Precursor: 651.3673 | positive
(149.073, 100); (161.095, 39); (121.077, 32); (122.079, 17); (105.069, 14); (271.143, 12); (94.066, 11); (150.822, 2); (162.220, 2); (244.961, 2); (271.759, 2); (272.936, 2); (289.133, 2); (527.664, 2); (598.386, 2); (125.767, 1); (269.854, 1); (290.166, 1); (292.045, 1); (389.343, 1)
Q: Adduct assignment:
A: [2M+H]+
Q: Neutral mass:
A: 325.1790
Q: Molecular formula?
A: C19H23N3O2
Q: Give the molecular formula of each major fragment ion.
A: 161.095 C11H13O+; 149.073 C8H9N2O+; 121.077 C7H9N2+; 105.069 C8H9+
Q: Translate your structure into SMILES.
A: COc1cccc(C2CC2CNC(=O)c2cnn(C)c2C2CC2)c1
Q: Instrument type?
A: Bruker timsTOF Pro 2
Q: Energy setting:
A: 60 eV
Q: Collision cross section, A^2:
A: 244.0
